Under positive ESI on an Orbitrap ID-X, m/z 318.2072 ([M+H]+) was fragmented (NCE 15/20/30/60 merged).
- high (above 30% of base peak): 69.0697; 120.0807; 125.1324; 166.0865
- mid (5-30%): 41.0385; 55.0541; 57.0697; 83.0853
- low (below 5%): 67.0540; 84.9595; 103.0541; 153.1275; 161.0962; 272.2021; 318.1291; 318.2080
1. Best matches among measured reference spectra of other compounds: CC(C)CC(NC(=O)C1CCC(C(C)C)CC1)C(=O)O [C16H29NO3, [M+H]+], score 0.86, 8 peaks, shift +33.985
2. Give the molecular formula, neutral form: C19H27NO3
3. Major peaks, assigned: 166.0865 C9H12NO2+, 125.1324 C9H17+, 120.0807 C8H10N+, 83.0853 C6H11+, 69.0697 C5H9+, 57.0697 C4H9+, 55.0541 C4H7+, 41.0385 C3H5+
4. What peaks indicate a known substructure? 120.0807 = phenylalanine immonium; 57.0697 = butyl cation
5. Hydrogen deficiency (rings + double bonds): 7
6. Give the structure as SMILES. CC(C)C1CCC(C(=O)NC(Cc2ccccc2)C(=O)O)CC1
7. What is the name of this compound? nateglinide
